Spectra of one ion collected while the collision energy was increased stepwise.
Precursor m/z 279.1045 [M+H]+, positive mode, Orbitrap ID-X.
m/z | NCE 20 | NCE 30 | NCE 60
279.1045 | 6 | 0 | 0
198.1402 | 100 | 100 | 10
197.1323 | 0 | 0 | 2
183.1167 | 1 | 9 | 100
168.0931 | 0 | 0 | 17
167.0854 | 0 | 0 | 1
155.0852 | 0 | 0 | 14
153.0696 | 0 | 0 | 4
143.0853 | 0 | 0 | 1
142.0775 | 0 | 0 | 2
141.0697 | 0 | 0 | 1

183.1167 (C14H15+) becomes the base peak at high energy, while 198.1402 (C15H18+) holds that role at low energy.
Question: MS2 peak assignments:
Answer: 198.1402 C15H18+; 183.1167 C14H15+; 155.0852 C12H11+
Question: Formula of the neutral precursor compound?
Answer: C15H18O3S
Question: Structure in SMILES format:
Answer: Cc1cc(S(=O)(=O)O)c2c(C)ccc(C(C)C)cc1-2
Question: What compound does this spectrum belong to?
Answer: Gualenic acid
